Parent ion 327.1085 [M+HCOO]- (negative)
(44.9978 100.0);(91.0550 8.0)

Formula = C14H18O6
Fragments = 91.0550 C7H7-; 44.9978 CHO2-
Groups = ester; alcohol; glycoside; benzene ring
Name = Phenylacetyl 6-deoxy-alpha-L-talopyranoside
Smiles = c1ccc(CC(=O)OC2OC(C)C(O)C(O)C2O)cc1
Main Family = Streptomycetaceae
Instrument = Orbitrap ID-X
Collision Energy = NCE 60%
